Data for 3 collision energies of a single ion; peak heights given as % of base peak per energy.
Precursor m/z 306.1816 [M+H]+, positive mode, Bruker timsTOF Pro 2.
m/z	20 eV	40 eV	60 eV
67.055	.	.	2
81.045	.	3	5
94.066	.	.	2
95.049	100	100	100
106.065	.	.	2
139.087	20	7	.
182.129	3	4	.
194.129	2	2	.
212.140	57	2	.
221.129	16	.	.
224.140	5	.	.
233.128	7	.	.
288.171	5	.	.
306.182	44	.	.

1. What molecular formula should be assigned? C16H23N3O3
2. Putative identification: (2R,3S)-2-[1-(2-methoxyethyl)-1H-pyrazol-4-yl]-N-[(2-methylfuran-3-yl)methyl]oxolan-3-amine
3. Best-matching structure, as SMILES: COCCn1cc(C2OCCC2NCc2ccoc2C)cn1
